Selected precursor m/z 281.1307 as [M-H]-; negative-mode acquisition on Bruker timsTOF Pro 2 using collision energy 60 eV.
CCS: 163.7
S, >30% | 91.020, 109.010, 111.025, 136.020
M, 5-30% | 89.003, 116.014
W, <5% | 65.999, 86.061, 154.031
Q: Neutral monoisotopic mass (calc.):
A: 282.1380
Q: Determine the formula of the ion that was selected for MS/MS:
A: C14H18FN2O3-
Q: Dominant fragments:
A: 154.031 C7H5FNO2-; 136.020 C7H3FNO-; 116.014 C7H2NO-; 111.025 C6H4FO-; 109.010 C6H2FO-; 91.020 C6H3O-; 89.003 C6HO-; 86.061 C4H8NO-
Q: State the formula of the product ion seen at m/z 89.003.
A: C6HO-
Q: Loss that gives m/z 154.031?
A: C7H13NO
Q: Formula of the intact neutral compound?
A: C14H19FN2O3
Q: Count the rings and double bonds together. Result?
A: 6
Q: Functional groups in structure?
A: amide; phenol; benzene ring; aryl fluoride
Q: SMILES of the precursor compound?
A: N(CCC(=O)N(CC)CC)C(=O)c1ccc(F)cc1O
